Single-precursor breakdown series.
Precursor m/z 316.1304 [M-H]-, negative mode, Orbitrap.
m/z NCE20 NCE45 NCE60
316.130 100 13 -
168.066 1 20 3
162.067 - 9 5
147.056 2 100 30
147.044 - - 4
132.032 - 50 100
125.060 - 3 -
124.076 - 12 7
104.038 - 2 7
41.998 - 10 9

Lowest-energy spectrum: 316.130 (C16H18N3O4-) on top. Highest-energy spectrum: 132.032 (C7H4N2O-) on top.
{"formula": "C16H19N3O4", "smiles": "Cn1cc(C(=O)NC2CCC(C(=O)O)CC2)c(-c2ccco2)n1"}
